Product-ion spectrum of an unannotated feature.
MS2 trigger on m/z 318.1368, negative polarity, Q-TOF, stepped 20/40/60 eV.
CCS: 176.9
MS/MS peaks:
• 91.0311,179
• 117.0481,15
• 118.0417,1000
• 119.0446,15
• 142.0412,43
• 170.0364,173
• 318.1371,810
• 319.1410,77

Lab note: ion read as [M-H]-, so M = 318.1368 + 1.0073 = 319.1441 Da.
formula_candidates=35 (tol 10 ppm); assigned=C18H17N5O; error=+2.4 ppm; rdbe=13
Working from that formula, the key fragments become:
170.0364 C9H4N3O-, loss of C9H12N2
142.0412 C8H4N3-, loss of C10H12N2O
118.0417 C6H4N3-, loss of C12H12N2O
91.0311 C5H3N2-, loss of C13H13N3O
Rough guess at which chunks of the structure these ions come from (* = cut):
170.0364 *C(=O)CC(*)Nc1ccc(C#N)cn1
142.0412 *CC(*)Nc1ccc(C#N)cn1
118.0417 *Nc1ccc(C#N)cn1
91.0311 *Nc1ccc(*)cn1
Verdict: N#Cc1ccc(NC2CC(=O)N(C3CC3)C2c2cccnc2)nc1 (formula C18H17N5O).
Can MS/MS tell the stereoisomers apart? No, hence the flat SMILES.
